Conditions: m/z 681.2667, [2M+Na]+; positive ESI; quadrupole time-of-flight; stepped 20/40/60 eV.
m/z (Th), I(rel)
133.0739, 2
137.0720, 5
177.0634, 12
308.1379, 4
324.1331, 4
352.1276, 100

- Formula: C17H19N3O4
- Fragmentation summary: 352.1276 C17H19N3NaO4+, 308.1379 C16H19N3NaO2+, 137.0720 C7H9N2O+
- Which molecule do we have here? 4-(1,3,5-trimethyl-1H-pyrazole-4-carbonyl)-2,3,4,5-tetrahydro-1,4-benzoxazepine-5-carboxylic acid
- Please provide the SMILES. Cc1nn(C)c(C)c1C(=O)N1CCOc2ccccc2C1C(=O)O
